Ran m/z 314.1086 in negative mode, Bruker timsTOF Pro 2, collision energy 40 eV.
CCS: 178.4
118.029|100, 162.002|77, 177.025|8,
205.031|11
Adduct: [M-H]-
Formula: C15H17N5OS
Smiles: CCn1ccnc1CSc1nnc(-c2ccc(OC)cc2)[nH]1
